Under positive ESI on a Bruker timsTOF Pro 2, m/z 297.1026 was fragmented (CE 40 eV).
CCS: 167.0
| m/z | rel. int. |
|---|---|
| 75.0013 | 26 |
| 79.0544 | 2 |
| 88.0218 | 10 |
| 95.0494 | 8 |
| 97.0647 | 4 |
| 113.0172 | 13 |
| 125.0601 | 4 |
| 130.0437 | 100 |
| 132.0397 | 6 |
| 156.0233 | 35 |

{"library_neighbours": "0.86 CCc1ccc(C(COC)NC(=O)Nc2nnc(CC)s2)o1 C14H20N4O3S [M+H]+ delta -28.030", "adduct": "[M+H]+", "neutral_mass": "296.0943", "candidate_formulas": "C13H22Cl2O3 (+2.4 ppm), C10H10F2N8O (+2.6 ppm), C12H16N4O3S (+3.4 ppm), C7H16F4N4O2S (+7.8 ppm); 43 CHNOPSFCl formulas within 10 ppm", "formula": "C12H16N4O3S", "fragments": "156.0233 C5H6N3OS+; 130.0437 C4H8N3S+; 125.0601 C7H9O2+; 113.0172 C4H5N2S+; 95.0494 C6H7O+", "smiles": "CCc1nnc(NC(=O)NC(COC)c2ccco2)s1"}
